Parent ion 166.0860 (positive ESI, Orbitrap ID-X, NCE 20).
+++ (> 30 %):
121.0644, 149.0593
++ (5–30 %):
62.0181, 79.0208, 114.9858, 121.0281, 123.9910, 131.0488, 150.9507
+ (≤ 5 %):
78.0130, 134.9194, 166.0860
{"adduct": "[M+H]+", "candidate_formulas": "C9H11NO2 (-1.5 ppm), C4H12ClN5 (+3.6 ppm)", "formula": "C9H11NO2", "class": "Benzene and substituted derivatives / Benzoic acids and derivatives", "smiles": "c1ccc(OCC)c(C(N)=O)c1", "name": "2-ETHOXYBENZAMIDE"}
